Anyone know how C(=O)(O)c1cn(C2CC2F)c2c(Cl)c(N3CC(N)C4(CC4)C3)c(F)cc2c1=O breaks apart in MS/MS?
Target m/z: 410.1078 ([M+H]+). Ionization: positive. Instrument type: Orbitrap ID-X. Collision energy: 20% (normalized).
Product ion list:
strong (>30%): 349.0909 393.0807
medium (5-30%): 281.0287 315.0340 410.1074
weak (<5%): 96.0806 271.0439 290.0617
